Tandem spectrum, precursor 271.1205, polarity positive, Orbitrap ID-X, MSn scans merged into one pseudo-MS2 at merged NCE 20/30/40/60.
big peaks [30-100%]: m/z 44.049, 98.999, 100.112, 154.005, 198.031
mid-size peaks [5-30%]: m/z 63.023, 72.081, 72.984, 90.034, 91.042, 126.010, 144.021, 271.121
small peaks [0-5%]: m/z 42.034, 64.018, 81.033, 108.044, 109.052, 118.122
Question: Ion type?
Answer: [M+H]+
Question: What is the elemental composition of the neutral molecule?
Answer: C13H19ClN2O2
Question: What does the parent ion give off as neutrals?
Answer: C4H11N (diethylamine) to 198.031
Question: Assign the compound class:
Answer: Benzoic acids and derivatives
Question: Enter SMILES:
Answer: CCN(CC)CCOC(=O)c1ccc(N)cc1Cl
Question: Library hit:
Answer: Chloroprocaine
